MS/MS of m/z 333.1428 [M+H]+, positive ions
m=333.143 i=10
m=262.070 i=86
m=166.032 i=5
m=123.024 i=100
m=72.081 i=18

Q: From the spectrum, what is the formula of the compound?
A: C18H21FN2OS
Q: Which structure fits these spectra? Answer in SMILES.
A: Cc1sc(NC(=O)c2ccccc2F)c(CN2CCCC2)c1C
Q: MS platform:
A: Orbitrap ID-X
Q: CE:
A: NCE 15/20/60 merged
